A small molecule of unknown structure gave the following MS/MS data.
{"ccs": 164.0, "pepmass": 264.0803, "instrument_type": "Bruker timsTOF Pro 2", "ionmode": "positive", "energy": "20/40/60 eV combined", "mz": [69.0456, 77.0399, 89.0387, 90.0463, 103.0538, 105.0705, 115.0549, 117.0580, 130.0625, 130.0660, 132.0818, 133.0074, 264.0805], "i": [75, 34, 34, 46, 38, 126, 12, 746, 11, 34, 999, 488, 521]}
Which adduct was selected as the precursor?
[M+H]+
What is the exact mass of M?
263.0728
Precursor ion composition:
C12H14N3O2S+
Peak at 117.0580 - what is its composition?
C8H7N+
Hallmark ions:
77.0399 = phenyl
Which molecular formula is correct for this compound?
C12H13N3O2S
Structure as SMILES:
Cc1cccc2c1CCN2S(=O)(=O)c1cn[nH]c1
